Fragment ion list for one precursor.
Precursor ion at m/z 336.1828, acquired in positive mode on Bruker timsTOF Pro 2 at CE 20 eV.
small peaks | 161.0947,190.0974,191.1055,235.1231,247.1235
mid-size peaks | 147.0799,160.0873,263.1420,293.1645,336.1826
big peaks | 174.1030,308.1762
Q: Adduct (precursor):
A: [M+H]+
Q: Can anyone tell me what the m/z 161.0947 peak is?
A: C11H13O+
Q: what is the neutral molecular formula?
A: C19H21N5O
Q: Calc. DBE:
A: 12
Q: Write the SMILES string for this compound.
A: Cc1ccc(-n2nnnc2N2CCOC(C)(c3ccccc3)C2)cc1
